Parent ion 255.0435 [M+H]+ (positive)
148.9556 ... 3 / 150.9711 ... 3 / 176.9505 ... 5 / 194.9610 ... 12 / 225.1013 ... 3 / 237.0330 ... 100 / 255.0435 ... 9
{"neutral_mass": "254.0361", "candidate_formulas": "C10H10N2O4S (+0.4 ppm), C9H8FN4O2P (-2.6 ppm), C11H3FN6O (+3.9 ppm), C7H8F2N2O6 (+4.6 ppm); 16 CHNOPSFCl formulas within 5 ppm", "formula": "C10H10N2O4S", "fragments": "237.0330 C10H9N2O3S+", "smiles": "O=C(O)CCC1=NS(=O)(=O)c2ccccc2N1", "instrument": "Orbitrap ID-X", "collision_energy": "20% (normalized)"}
